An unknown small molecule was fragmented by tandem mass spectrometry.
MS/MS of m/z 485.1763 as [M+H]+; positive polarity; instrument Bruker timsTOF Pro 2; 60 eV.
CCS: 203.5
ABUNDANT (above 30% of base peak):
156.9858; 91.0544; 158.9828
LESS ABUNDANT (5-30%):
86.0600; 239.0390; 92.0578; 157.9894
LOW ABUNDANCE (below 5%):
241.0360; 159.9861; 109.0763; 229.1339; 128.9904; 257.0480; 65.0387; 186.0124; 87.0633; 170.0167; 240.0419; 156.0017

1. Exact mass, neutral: 484.1677
2. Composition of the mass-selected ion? C25H27ClFN4O3+
3. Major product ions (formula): 156.9858 C7H3ClFO+; 91.0544 C7H7+; 86.0600 C4H8NO+
4. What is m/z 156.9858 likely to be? C7H3ClFO+
5. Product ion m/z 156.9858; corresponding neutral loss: C18H24N4O2
6. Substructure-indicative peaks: 91.0544 = benzyl/tropylium
7. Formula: C25H26ClFN4O3
8. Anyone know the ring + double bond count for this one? 14
9. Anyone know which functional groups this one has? amide; benzene ring; morpholine; pyrazole; aryl fluoride; aryl chloride
10. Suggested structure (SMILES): Cc1nn(Cc2ccccc2)c(C)c1C1COCCN1C(=O)CNC(=O)c1c(F)cccc1Cl
